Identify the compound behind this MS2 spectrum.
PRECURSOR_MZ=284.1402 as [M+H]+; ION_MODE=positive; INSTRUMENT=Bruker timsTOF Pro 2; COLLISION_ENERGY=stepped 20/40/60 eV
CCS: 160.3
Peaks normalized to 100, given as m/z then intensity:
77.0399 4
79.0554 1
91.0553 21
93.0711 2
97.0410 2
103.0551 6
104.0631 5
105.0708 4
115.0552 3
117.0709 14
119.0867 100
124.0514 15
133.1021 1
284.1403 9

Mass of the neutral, [M+H]+ basis: 284.1402 - 1.0073 = 283.1329 Da
Mass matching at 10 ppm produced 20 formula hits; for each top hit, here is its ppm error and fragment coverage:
C13H18FN3O3 -1.0 ppm, 96%
C16H17N3O2 +3.0 ppm, 96%
C9H14FN9O +8.4 ppm, 96%
C13H21N3O2S -8.9 ppm, 96%
Candidate C16H17N3O2 preferred (+3.0 ppm, RDBE 10); candidates such as C13H18FN3O3 achieve the same coverage only with more heteroatom kinds.
Main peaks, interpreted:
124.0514 C5H6N3O+, loss of C11H12O
119.0867 C9H11+, loss of C7H7N3O2
117.0709 C9H9+, loss of C7H9N3O2
103.0551 C8H7+, loss of C8H11N3O2
91.0553 C7H7+, loss of C9H11N3O2; benzyl/tropylium
Bond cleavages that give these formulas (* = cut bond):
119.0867 *C(C)c1ccccc1C
117.0709 *C(C)c1ccccc1C
91.0553 *c1ccccc1C
So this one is 3-(5-methyl-1,3-oxazol-4-yl)-5-[2-(2-methylphenyl)propyl]-1,2,4-oxadiazole, C16H17N3O2, with SMILES Cc1ccccc1C(C)Cc1nc(-c2ncoc2C)no1.
